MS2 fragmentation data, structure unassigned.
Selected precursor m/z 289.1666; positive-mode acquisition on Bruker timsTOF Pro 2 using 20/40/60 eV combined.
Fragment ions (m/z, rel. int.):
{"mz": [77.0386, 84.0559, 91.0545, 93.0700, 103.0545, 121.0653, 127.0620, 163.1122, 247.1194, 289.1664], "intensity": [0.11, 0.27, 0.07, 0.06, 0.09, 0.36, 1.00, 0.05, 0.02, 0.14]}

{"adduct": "[M+H]+", "formula": "C15H20N4O2", "groups": "amide, benzene ring", "smiles": "CC(C)Oc1ccc(C(C)NC(=O)c2cnnn2C)cc1"}
